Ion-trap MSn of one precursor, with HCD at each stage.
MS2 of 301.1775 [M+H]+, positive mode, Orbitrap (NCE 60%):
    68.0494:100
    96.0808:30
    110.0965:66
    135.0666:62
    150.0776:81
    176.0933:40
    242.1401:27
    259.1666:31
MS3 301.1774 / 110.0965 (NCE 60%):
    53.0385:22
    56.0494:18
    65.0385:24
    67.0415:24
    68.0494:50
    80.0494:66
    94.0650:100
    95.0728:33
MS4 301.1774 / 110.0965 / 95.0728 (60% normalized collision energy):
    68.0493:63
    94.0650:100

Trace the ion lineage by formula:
C15H21N6O+, minus C8H9N5O gives C7H12N+, minus CH3 gives C6H9N+
Best-fit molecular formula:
C15H20N6O
Elucidated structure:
CC(=O)N1CC2CC(C)N(c3ccc4nnc(C)n4n3)C2C1
